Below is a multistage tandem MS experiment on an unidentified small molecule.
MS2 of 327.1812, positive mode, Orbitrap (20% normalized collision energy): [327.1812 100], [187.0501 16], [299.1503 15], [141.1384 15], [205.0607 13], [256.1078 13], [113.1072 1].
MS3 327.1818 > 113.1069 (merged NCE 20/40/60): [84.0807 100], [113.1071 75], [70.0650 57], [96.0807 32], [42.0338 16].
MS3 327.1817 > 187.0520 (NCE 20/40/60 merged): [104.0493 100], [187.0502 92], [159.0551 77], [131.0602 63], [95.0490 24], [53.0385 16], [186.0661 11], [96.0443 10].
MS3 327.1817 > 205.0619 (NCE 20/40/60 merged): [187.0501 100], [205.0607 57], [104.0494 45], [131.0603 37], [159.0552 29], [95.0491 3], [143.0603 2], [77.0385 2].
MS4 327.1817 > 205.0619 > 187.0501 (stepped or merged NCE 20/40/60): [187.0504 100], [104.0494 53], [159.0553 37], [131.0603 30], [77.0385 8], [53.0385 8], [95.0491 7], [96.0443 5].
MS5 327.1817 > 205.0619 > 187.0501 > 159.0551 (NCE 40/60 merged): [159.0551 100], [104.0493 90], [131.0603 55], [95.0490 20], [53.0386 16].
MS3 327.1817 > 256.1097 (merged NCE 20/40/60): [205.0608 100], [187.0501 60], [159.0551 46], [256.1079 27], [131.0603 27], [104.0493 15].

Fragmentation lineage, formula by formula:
C18H23N4O2+ -(C12H10N2O2)-> C6H13N2+
C18H23N4O2+ -(C5H16NO2)-> C13H7N3+
C18H23N4O2+ -(C4H9N)-> C14H14N3O2+
{"adduct": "[M+H]+", "formula": "C18H22N4O2", "smiles": "Cc1ccc2c(=O)c(C(=O)N3CCC(N4CCCC4)C3)c[nH]c2n1"}
